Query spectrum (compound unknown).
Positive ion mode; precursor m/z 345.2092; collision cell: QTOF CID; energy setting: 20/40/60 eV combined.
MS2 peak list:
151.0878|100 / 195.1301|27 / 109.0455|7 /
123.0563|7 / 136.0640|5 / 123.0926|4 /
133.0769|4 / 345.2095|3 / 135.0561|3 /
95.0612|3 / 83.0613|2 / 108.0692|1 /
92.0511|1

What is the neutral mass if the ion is [M+H]+? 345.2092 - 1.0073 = 344.2019 Da.
Taking C19H25FN4O from the 33 candidates at 10 ppm (+2.0 ppm error, RDBE 9).
Subformula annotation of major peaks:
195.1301 C11H16FN2+, loss of C8H10N2O
151.0878 C8H11N2O+, loss of C11H15FN2
136.0640 C7H8N2O+, loss of C12H18FN2
123.0563 C6H7N2O+, loss of C13H19FN2
109.0455 C7H6F+, loss of C12H20N4O; fluorobenzyl
The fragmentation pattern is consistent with Cc1n[nH]c(C(C)C)c1C(=O)N1CCN(Cc2cccc(F)c2)CC1, formula C19H25FN4O.
